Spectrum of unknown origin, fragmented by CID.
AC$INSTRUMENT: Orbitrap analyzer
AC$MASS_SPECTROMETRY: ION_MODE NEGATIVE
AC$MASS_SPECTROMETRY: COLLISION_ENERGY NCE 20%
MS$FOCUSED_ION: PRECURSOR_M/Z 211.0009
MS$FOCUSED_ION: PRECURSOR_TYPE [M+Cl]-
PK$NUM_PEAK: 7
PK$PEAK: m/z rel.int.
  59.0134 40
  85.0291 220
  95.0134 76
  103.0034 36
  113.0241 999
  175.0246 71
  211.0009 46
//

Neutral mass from [M+Cl]-: 211.0009 - 34.9694 = 176.0315 Da.
Candidates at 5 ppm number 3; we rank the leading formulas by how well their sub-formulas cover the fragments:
C6H8O6 -3.3 ppm, 95%
C7H9FO2S +4.4 ppm, 23%
C5H3F3N4 +2.9 ppm, 0%
Alternative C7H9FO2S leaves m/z 113.0241 unexplained; C6H8O6 annotates it as C5H5O3-.
Preferred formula C6H8O6 -- -3.3 ppm, RDBE 3, strongest fragment support.
Candidate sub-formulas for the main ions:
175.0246 C6H7O6-, loss of hydrogen chloride (ClH)
113.0241 C5H5O3-, loss of CH3ClO3
95.0134 C5H3O2-, loss of CH5ClO4
85.0291 C4H5O2-, loss of C2H3ClO4
59.0134 C2H3O2-, loss of C4H5ClO4; acetate or sugar cross-ring ion
These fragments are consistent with D-Glucurono-3,6-lactone, C6H8O6 (O=CC(O)C1OC(=O)C(O)C1O).
Biosynthetic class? Carbohydrates / Saccharides / Monosaccharides
